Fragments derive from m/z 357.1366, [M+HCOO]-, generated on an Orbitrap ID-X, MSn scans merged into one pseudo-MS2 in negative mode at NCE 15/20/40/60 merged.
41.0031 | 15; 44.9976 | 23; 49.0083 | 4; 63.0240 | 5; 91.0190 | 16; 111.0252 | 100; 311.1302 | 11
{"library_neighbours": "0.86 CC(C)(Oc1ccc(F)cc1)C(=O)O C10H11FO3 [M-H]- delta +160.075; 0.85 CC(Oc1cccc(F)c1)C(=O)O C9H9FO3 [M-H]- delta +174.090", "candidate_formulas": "C9H18F6N4O (-0.3 ppm), C10H25N4O3PS (-0.3 ppm), C17H17FN4O (-0.8 ppm); 20 CHNOPSFCl formulas within 5 ppm", "formula": "C17H17FN4O", "smiles": "Fc1ccc(OCCNc2nccn3nc(C4CC4)cc23)cc1"}
